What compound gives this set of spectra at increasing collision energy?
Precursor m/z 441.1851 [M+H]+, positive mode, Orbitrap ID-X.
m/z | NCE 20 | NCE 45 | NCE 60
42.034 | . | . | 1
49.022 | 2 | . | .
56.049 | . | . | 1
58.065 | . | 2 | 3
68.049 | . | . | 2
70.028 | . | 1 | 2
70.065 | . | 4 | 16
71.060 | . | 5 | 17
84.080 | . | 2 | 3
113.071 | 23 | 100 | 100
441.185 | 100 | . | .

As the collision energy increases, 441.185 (C24H27ClFN4O+) gives way to 113.071 (C5H9N2O+) as the dominant ion.
Which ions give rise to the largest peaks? 113.071 C5H9N2O+, 71.060 C3H7N2+, 70.065 C4H8N+. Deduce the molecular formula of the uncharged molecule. C24H26ClFN4O. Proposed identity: Sertindole. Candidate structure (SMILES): O=C1NCCN1CCN1CCC(c2cn(-c3ccc(F)cc3)c3ccc(Cl)cc23)CC1.
